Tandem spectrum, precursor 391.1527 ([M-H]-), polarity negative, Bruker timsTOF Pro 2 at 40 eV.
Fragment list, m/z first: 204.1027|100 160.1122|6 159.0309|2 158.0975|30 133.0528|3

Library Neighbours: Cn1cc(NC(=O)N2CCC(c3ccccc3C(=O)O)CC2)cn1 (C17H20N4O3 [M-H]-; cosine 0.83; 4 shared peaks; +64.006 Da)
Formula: C20H20N6O3
Fragments: 204.1027 C12H14NO2-; 160.1122 C11H14N-; 158.0975 C11H12N-
Groups: carboxylic acid; urea; benzene ring; pyridine; piperidine
Smiles: C1CN(C(=O)Nc2cccnc2-n2cncn2)CCC1c1ccccc1C(=O)O
